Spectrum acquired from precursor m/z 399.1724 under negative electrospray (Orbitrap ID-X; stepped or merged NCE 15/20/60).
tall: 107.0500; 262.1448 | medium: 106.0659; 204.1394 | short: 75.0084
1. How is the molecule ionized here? [M-H]-
2. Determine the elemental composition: C22H25FN2O4
3. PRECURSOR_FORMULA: C22H24FN2O4-
4. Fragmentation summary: 262.1448 C15H20NO3-; 107.0500 C7H7O-; 106.0659 C7H8N-
5. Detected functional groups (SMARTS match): amide, carbamate, benzene ring, aryl fluoride
6. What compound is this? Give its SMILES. c1cc(F)ccc1NC(=O)OC1CCCC(NC(=O)COc2cccc(C)c2)C1
